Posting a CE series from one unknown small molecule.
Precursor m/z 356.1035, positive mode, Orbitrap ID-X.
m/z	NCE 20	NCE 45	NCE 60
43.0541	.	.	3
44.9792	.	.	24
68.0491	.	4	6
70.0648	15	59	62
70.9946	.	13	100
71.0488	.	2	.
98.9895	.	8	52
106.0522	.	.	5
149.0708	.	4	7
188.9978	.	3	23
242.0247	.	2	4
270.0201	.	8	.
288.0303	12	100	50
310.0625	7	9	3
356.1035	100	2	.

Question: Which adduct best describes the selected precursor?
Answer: [M+H]+
Question: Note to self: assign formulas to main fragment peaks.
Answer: 70.0648 C4H8N+
Question: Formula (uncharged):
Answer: C16H16F3N3OS
Question: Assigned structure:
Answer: Cc1sc(-c2ccc(C(F)(F)F)cc2)nc1C(=O)N1CCC(N)C1
